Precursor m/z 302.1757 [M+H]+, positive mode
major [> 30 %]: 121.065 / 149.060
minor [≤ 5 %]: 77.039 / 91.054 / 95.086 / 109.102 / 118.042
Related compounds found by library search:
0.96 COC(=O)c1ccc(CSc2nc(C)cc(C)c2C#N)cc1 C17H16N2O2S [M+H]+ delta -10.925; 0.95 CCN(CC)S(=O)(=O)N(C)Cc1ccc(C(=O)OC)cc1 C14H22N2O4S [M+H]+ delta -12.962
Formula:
C18H23NO3
SMILES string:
COC(=O)c1ccc(CNC(=O)CC2CC3CCC2C3)cc1
Which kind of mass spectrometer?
Bruker timsTOF Pro 2
Energy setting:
40 eV
CCS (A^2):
182.6
